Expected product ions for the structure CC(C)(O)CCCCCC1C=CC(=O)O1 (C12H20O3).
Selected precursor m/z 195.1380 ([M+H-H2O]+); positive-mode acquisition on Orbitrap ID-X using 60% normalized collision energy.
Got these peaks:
dominant (> 30 %)	95.0490, 93.0697, 91.0541, 81.0697, 79.0540, 67.0540, 55.0541, 41.0386
intermediate (5–30 %)	107.0854, 105.0697, 95.0854, 77.0384, 69.0696, 65.0384, 55.0177, 53.0385, 45.0334, 43.0542, 43.0178
